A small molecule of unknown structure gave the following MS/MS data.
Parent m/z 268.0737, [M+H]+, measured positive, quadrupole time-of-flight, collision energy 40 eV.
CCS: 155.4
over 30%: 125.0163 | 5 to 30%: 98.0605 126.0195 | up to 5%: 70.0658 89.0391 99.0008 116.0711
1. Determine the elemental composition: C13H14ClNO3
2. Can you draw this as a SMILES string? O=C(O)C1CCN(C(=O)Cc2ccccc2Cl)C1
3. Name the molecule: 1-[2-(2-chlorophenyl)acetyl]pyrrolidine-3-carboxylic acid
